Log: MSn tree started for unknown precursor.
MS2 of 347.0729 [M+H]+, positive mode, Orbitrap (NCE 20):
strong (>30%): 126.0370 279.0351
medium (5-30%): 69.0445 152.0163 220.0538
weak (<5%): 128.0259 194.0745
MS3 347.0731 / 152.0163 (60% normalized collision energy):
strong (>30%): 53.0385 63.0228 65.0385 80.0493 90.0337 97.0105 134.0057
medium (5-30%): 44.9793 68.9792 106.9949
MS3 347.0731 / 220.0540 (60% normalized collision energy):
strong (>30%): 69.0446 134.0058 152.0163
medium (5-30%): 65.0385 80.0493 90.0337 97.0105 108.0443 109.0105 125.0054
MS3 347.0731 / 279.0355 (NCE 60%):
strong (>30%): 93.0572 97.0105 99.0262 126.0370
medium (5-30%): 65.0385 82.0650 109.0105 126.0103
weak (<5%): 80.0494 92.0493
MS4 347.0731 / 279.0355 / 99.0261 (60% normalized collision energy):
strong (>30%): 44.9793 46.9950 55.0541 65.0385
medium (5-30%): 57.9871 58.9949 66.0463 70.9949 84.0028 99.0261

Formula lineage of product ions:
C16H16ClN4OS+, minus C9H10ClN3 gives C7H6NOS+
C16H16ClN4OS+, minus C6H6ClN gives C10H10N3OS+
C16H16ClN4OS+, minus C3H4N2 gives C13H12ClN2OS+, minus C8H5ClN2O gives C5H7S+
Molecular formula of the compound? C16H15ClN4OS. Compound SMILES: O=C(NCC(c1ccsc1)n1cccn1)Nc1ccccc1Cl.
